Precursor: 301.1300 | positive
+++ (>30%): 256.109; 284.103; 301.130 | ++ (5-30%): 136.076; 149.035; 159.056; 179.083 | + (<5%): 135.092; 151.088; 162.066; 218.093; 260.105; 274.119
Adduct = [M+H]+
Neutral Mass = 300.1222
Candidate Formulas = C7H18ClFN8O2 (+0.7 ppm), C15H16N4O3 (+1.6 ppm), C9H22Cl2N6O (-1.6 ppm); 37 CHNOPSFCl formulas within 10 ppm
Formula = C15H16N4O3
Fragments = 284.103 C15H14N3O3+, 256.109 C14H14N3O2+, 179.083 C9H11N2O2+, 159.056 C9H7N2O+, 149.035 C7H5N2O2+
Neutral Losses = H3N (ammonia) to 284.103; CH3NO (formamide (or NH3 + CO)) to 256.109
Smiles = Cc1cc(C2CCCN2C(=O)c2ccc(C(N)=O)nc2)on1
Instrument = Bruker timsTOF Pro 2
Collision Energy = 20 eV
Ccs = 168.6
